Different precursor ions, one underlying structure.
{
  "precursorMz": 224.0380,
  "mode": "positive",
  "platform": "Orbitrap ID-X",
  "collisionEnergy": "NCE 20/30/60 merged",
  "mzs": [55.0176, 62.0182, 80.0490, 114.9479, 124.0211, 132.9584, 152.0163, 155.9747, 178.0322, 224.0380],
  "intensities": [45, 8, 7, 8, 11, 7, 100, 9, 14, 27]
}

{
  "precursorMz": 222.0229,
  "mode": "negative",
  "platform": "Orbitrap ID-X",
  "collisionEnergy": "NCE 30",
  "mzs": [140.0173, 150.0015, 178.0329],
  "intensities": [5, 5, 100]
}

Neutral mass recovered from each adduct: 223.0307 from 224.0380 as [M+H]+, 223.0302 from 222.0229 as [M-H]-.
formula: C10H9NO3S
fragments: from the [M+H]+ precursor, 178.0322 C9H8NOS+, 152.0163 C7H6NOS+, 124.0211 C6H6NS+, 62.0182 C2H6S+, 55.0176 C3H3O+
smiles: O=C1CCSc2ccc(C(=O)O)cc2N1
